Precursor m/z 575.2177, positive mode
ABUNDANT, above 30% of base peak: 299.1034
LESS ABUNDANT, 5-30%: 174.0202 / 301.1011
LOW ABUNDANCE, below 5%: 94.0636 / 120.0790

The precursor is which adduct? [2M+Na]+
Mass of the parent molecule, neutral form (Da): 276.1144
Predicted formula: C11H20N2O4S
Main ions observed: 299.1034 C11H20N2NaO4S+; 174.0202 C4H9NNaO3S+; 94.0636 C4H9NNa+
SMILES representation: CC(C)N(CC(=O)O)S(=O)(=O)N1CC2CCC1C2
MS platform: Bruker timsTOF Pro 2
CE: 20/40/60 eV combined
CCS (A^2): 228.2
